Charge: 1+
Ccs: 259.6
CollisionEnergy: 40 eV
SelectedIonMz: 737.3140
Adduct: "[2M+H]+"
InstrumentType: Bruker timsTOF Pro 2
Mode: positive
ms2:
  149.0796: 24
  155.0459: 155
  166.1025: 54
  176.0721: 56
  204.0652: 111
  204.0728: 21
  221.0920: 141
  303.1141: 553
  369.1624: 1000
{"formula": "C21H21FN2O3", "fragments": "303.1141 C16H16FN2O3+; 221.0920 C11H13N2O3+; 204.0652 C11H10NO3+", "smiles": "O=C(CN1C(=O)C2C3C=CC(C3)C2C1=O)NCC1(c2cccc(F)c2)CC1"}
